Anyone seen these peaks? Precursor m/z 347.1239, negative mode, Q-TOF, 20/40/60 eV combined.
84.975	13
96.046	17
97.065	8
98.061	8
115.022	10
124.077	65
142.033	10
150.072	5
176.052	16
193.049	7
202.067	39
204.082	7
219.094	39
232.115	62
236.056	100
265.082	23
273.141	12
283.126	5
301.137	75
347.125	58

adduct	[M-H]-
candidate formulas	C18H21FN2O2S (+1.1 ppm), C21H20N2OS (+4.4 ppm), C11H18F2N8OS (+5.6 ppm), C15H17FN6O3 (-9.9 ppm); 85 CHNOPSFCl formulas within 10 ppm
formula	C18H21FN2O2S
precursor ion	C18H20FN2O2S-
fragments	301.137 C17H18FN2O2-, 236.056 C12H11FNOS-, 124.077 C7H10NO-
smiles	O=C(NC1CC1c1ccc(F)cc1)C1CSCN1C(=O)C1CCC1
